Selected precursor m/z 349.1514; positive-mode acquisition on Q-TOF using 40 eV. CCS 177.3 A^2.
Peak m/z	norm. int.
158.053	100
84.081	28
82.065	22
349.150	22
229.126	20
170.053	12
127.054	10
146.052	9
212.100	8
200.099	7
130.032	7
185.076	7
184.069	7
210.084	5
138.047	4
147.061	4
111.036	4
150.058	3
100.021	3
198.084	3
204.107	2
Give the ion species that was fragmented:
[M+H]+
What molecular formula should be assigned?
C14H22F2N4O2S
Anyone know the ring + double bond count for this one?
5
What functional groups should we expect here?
sulfonamide; pyrrolidine; pyrimidine
Which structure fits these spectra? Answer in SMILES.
c1(C(F)F)ccnc(NCC2CCN(S(=O)(=O)CCCC)C2)n1
